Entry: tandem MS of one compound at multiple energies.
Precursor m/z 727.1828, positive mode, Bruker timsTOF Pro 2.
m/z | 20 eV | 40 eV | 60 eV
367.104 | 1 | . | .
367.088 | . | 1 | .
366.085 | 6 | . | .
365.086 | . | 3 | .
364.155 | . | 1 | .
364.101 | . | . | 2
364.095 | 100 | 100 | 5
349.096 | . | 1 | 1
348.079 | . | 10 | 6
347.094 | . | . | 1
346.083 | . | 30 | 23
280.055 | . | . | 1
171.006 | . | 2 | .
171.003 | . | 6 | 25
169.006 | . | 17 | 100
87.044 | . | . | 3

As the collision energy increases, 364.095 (C18H19ClNO5+) gives way to 169.006 (C8H6ClO2+) as the dominant ion.
Q: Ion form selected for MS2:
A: [2M+H]+
Q: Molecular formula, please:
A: C18H18ClNO5
Q: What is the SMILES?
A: COc1cccc(Cl)c1C(=O)Nc1ccc(OCCCC(=O)O)cc1
Q: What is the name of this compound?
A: 4-[4-(2-chloro-6-methoxybenzamido)phenoxy]butanoic acid
